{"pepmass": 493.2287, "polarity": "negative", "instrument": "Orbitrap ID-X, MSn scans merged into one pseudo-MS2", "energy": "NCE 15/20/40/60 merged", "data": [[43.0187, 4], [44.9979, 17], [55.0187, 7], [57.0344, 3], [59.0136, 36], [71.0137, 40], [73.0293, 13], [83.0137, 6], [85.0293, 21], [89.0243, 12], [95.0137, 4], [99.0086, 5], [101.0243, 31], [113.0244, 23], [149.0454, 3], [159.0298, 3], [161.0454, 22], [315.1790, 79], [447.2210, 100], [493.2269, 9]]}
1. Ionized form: [M+HCOO]-
2. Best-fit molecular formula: C21H36O10
3. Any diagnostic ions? 113.0244 = hexuronic-acid or hexose ring fragment; 59.0136 = acetate or sugar cross-ring ion
4. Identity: (R)-Linalyl beta-vicianoside
5. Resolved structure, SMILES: C=CC(C)(CCC=C(C)C)OC1OC(COC2OCC(O)C(O)C2O)C(O)C(O)C1O
6. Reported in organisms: Vincetoxicum mongolicum
